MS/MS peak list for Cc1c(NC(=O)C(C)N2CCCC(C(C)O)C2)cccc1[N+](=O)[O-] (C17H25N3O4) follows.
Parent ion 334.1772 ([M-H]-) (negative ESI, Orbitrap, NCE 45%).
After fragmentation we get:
minor: 44.9977 161.0349 [C8H5N2O2-] 205.0612 [C10H9N2O3-]. intermediate: 45.9929 [NO2-] 138.0917 [C8H12NO-] 148.0397 [C8H6NO2-] 162.0916 [C10H12NO-] 188.0584 [C10H8N2O2-] 290.1506 [C15H20N3O3-] 316.1659 [C17H22N3O3-] 334.1766 [C17H24N3O4-]. dominant: 151.0506 [C7H7N2O2-].
